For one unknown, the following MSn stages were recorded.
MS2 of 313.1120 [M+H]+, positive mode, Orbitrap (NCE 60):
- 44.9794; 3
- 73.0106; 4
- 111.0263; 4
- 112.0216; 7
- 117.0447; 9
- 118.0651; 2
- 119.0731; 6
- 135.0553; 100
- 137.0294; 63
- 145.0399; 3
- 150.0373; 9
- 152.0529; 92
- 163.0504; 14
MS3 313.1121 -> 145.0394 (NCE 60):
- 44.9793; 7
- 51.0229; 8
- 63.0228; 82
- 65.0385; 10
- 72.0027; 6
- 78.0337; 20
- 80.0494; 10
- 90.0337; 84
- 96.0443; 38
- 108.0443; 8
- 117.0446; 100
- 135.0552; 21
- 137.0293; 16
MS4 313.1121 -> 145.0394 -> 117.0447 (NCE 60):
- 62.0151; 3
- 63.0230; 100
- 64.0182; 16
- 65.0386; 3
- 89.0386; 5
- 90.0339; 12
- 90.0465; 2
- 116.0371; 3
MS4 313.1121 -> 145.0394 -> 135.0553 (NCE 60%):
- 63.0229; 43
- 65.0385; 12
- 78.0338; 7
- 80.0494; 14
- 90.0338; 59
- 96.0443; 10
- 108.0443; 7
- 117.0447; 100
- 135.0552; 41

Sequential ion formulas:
C16H17N4OS+ -(C8H12N2S)-> C8H5N2O+ -(CO)-> C7H5N2+
Question: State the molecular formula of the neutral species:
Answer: C16H16N4OS
Question: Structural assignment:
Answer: Cc1csc(C2CCCN2C(=O)c2ccc3cc[nH]c3n2)n1
